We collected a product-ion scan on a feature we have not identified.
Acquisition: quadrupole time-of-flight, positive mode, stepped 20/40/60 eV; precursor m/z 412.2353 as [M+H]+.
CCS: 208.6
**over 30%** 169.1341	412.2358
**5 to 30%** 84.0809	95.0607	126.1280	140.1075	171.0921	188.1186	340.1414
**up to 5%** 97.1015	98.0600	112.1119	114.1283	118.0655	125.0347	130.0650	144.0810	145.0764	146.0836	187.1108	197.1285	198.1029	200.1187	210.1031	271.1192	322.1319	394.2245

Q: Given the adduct [M+H]+, what is the neutral mass? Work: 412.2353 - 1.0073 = 411.2280 Da.
For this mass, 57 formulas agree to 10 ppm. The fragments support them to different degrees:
C19H30FN5O4 -0.4 ppm, 85%
C20H34N3O4P -1.6 ppm, 84%
C22H29N5O3 +2.4 ppm, 97%
C17H30ClN9O +4.5 ppm, 86%
C16H30N9O2P +4.9 ppm, 86%
Preferred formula C22H29N5O3 -- +2.4 ppm, RDBE 11, strongest fragment support.
My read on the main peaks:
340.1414 C17H18N5O3+, loss of C5H12
188.1186 C11H14N3+, loss of C11H16N2O3
171.0921 C11H11N2+, loss of C11H19N3O3
169.1341 C9H17N2O+, loss of C13H13N3O2
140.1075 C8H14NO+, loss of C14H16N4O2
126.1280 C8H16N+, loss of C14H14N4O3
84.0809 C5H10N+, loss of C17H20N4O3
Hence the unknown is C1(=O)NC(CCC)(CCC)C(=O)N1CC(=O)Nc1c(C)nn(-c2ccccc2)c1C, corresponding to C22H29N5O3.
